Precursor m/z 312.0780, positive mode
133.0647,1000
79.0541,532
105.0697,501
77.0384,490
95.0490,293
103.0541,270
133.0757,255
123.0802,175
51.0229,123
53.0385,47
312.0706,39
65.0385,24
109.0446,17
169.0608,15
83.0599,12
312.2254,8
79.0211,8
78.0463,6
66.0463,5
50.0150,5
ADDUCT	[M+H]+
CANDIDATE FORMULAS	C16H10FN3O3 (+0.3 ppm), C10H15ClF5NO2 (-1.4 ppm), C18H14ClNO2 (-1.9 ppm), C13H14ClF4NO (+2.3 ppm), C12H14F4NO2P (+2.9 ppm); 30 CHNOPSFCl formulas within 5 ppm
FORMULA	C18H14ClNO2
FRAGMENTS	133.0647 C9H9O+, 123.0802 C8H11O+, 105.0697 C8H9+, 103.0541 C8H7+, 77.0384 C6H5+
SMILES	Cc1ccc(C(=O)Oc2ccc(Cl)c3cccnc23)cc1C
INSTRUMENT	Orbitrap ID-X, MSn scans merged into one pseudo-MS2
COLLISION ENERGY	merged NCE 15/20/40/60
